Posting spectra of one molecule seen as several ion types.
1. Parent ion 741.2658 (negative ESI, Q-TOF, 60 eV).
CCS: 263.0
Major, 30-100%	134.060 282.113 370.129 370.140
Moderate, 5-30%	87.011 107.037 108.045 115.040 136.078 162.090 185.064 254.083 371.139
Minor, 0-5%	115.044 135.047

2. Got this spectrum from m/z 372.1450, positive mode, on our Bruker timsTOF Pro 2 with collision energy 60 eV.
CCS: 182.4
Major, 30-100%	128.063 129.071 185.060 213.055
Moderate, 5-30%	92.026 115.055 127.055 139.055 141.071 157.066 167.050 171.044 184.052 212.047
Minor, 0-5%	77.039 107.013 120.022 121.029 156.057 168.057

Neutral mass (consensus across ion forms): 371.1365 from 741.2658 as [2M-H]-; 371.1377 from 372.1450 as [M+H]+
Identify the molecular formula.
C20H21NO6
Note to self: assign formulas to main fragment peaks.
from the [2M-H]- precursor, 254.083 C15H12NO3-, 185.064 C12H9O2-, 136.078 C8H10NO-, 115.040 C5H7O3-, 107.037 C6H5NO-
Molecule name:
4-[2-(2-ethoxyphenoxy)benzoyl]morpholine-2-carboxylic acid
Can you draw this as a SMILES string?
CCOc1ccccc1Oc1ccccc1C(=O)N1CCOC(C(=O)O)C1
